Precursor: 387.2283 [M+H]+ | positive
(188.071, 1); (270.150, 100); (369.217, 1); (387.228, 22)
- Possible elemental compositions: C22H30N2O4 (+1.2 ppm), C23H26N6 (-2.3 ppm), C19H34ClF3O2 (+2.8 ppm), C19H34N2O4S (-7.5 ppm); 59 CHNOPSFCl formulas within 10 ppm
- Formula: C22H30N2O4
- Major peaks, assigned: 270.150 C17H20NO2+
- Molecular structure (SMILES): COc1ccc2c(c1)c(C(=O)NCC1(O)CCOC1)c(C)n2C1CCCCC1
- Which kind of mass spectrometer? Bruker timsTOF Pro 2
- CE: 20 eV
- CCS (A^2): 201.8
